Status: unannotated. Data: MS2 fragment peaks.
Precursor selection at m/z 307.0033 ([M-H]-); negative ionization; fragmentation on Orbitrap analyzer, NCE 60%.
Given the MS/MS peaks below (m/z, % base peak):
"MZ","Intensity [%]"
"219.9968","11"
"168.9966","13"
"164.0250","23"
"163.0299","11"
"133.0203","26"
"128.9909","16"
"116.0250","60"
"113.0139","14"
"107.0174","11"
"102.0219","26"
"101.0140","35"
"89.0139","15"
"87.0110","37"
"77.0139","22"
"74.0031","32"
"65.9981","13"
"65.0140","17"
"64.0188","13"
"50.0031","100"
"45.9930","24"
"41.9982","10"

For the [M-H]- case the neutral comes to 307.0033 + 1.0073 = 308.0106 Da.
47 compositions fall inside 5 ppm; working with C12H6ClFN4O3 (-2.2 ppm; RDBE 11).
Given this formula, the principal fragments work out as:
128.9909 C6H3ClF-, loss of C6H2N4O3
116.0250 C6H2N3-, loss of C6H3ClFNO3
102.0219 C6H2N2-, loss of C6H3ClFN2O3
101.0140 C6HN2-, loss of C6H4ClFN2O3
45.9930 NO2-, loss of C12H5ClFN3O
Each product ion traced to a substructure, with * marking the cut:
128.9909 *c1cc(F)cc(Cl)c1
The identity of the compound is O=[N+]([O-])c1c(Nc2cc(F)cc(Cl)c2)ccc2nonc12, formula C12H6ClFN4O3.
Which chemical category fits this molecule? Organoheterocyclic compounds / Benzoxadiazoles
